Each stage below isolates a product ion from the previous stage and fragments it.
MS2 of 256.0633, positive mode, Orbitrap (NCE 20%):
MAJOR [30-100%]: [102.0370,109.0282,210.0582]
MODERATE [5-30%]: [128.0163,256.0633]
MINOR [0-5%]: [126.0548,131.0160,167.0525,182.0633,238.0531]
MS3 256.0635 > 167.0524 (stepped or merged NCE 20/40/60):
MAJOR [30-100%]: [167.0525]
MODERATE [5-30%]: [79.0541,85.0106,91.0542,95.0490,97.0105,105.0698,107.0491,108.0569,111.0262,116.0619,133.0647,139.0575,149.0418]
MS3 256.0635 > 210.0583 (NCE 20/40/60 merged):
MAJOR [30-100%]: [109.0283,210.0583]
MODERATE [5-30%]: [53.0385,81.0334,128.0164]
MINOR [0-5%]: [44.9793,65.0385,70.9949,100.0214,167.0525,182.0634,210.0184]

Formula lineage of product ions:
C11H14NO4S+ -(CH2O2)-> C10H12NO2S+
Question: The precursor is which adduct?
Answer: [M+H]+
Question: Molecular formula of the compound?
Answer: C11H13NO4S
Question: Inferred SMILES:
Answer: Cc1ccoc1C(=O)NC1(C(=O)O)CCSC1
